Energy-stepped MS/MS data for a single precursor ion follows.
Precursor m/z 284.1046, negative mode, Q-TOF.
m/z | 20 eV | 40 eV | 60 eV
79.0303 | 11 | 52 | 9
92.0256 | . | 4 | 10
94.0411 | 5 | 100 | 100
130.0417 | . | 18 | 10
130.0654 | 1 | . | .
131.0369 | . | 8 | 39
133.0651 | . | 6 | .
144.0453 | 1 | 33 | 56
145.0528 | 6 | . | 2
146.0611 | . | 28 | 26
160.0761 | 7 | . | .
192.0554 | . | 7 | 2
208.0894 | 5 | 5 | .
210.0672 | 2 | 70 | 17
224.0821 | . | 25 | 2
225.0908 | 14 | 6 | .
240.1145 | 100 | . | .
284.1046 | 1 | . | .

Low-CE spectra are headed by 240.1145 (C14H14N3O-); high-CE spectra are headed by 94.0411 (C4H4N3-).
Adduct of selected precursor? [M-H]-. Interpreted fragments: 240.1145 C14H14N3O-, 224.0821 C13H10N3O-, 210.0672 C12H8N3O-, 146.0611 C9H8NO-, 144.0453 C9H6NO-, 131.0369 C8H5NO-, 130.0417 C7H4N3-, 94.0411 C4H4N3-. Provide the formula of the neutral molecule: C15H15N3O3. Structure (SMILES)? COc1cccc2c1CCN(c1ncncc1C(=O)O)C2. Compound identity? 4-(5-methoxy-1,2,3,4-tetrahydroisoquinolin-2-yl)pyrimidine-5-carboxylic acid.
